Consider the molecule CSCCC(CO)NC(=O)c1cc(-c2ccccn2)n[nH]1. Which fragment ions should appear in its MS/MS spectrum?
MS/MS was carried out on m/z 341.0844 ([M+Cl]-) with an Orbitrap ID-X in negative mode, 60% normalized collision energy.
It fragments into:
41.998 11
46.996 10
144.056 100
